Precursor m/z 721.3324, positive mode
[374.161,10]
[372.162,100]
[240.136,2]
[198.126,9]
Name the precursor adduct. [2M+Na]+. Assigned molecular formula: C19H27NO3S. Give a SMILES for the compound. O=C(CS(=O)(=O)C1CCCC1)N1CCCCC1Cc1ccccc1. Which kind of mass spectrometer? Bruker timsTOF Pro 2. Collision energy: stepped 20/40/60 eV. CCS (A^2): 262.6.
